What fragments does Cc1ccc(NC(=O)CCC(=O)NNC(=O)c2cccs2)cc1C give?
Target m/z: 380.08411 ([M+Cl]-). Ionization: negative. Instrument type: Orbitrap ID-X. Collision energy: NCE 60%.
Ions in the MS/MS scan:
Ion m/z|I(rel) (%)
41.99801|19.0
57.00882|28.0
82.99555|6.8
98.02410|69.1
120.08115|11.4
141.01202|100.0
174.09158|62.5
202.08649|26.4
223.01747|7.1
